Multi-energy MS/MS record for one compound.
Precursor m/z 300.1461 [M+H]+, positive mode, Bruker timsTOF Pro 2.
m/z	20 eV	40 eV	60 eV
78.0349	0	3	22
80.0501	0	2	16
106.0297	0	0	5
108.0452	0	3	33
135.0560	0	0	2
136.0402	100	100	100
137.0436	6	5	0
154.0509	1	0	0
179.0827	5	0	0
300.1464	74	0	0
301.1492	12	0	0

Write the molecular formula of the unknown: C15H17N5O2
Known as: 1-methyl-3-[4-(pyrimidin-2-yl)piperazine-1-carbonyl]-1,2-dihydropyridin-2-one
Tentative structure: C1CN(C(=O)c2cccn(C)c2=O)CCN1c1ncccn1
